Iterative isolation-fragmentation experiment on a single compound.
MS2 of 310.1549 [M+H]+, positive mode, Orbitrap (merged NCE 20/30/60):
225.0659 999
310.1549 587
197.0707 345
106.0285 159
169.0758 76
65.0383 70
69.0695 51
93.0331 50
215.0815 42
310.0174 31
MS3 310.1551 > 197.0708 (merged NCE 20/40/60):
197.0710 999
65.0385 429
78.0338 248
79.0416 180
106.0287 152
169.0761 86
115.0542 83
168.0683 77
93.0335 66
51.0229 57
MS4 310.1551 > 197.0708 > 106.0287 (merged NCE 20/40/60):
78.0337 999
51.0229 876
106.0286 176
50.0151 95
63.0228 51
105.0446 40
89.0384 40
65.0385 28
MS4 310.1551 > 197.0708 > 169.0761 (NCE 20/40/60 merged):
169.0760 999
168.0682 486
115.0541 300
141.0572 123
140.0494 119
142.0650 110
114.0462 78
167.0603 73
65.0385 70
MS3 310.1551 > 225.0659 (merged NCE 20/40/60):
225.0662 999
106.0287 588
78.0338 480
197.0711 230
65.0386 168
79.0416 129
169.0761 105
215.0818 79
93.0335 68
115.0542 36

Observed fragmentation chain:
C18H20N3O2+ -(C6H11NO)-> C12H9N2O+ -(C6H5N)-> C6H4NO+
C18H20N3O2+ -(C6H11NO)-> C12H9N2O+ -(CO)-> C11H9N2+
C18H20N3O2+ -(C5H11N)-> C13H9N2O2+
formula	C18H19N3O2
smiles	O=C(Nc1cccc(C(=O)N2CCCCC2)c1)c1ccncc1
